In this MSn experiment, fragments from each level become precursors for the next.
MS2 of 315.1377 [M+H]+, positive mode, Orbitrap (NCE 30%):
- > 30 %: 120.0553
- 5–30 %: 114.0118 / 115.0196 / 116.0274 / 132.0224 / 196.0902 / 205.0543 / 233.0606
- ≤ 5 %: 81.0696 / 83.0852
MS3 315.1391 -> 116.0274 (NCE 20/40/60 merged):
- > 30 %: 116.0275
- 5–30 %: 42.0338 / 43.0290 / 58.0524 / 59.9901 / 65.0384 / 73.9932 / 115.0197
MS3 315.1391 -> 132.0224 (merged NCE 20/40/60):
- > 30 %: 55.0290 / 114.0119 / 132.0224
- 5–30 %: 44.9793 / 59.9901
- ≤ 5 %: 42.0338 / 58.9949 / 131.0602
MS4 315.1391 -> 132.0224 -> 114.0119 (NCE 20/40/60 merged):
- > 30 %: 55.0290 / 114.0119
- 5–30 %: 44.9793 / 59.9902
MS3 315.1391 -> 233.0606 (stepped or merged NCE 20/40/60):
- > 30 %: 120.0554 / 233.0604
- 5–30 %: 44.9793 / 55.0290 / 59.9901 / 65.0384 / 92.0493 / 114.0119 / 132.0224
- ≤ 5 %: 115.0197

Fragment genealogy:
C15H19N6S+ -(C12H13N3)-> C3H6N3S+
C15H19N6S+ -(C6H10)-> C9H9N6S+
Q: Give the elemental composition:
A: C15H18N6S
Q: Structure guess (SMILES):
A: S=c1[nH]nc(Cn2nnc3ccccc32)n1C1CCCCC1
